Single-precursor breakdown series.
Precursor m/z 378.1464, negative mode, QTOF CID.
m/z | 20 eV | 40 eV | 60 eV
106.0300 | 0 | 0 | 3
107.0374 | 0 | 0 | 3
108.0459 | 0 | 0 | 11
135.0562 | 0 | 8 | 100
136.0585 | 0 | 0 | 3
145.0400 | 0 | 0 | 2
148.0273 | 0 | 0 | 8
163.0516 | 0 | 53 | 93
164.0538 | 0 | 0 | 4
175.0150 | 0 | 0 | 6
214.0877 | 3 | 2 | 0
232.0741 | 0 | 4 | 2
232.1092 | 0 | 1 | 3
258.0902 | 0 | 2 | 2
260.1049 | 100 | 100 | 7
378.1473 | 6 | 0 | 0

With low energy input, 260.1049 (C13H14N3O3-) is the prominent product ion; with high energy input, 135.0562 (C7H7N2O-) is.
Question: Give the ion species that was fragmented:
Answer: [M-H]-
Question: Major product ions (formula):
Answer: 260.1049 C13H14N3O3-; 163.0516 C8H7N2O2-; 135.0562 C7H7N2O-; 108.0459 C6H6NO-
Question: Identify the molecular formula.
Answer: C21H21N3O4
Question: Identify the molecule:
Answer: N-(3-methyl-2-oxo-2,3-dihydro-1,3-benzoxazol-5-yl)-1-(2-phenylacetyl)pyrrolidine-2-carboxamide
Question: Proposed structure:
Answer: Cn1c(=O)oc2ccc(NC(=O)C3CCCN3C(=O)Cc3ccccc3)cc21
